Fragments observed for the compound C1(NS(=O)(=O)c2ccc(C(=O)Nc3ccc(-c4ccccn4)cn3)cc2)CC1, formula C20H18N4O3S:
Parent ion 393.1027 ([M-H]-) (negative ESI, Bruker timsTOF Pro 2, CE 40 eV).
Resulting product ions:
<mz>273.0906 196.0464 139.9939 393.1029 120.0124 272.0824 170.0722</mz>
<abundance>100 14 6 6 4 2 2</abundance>
Collision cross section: 204.1
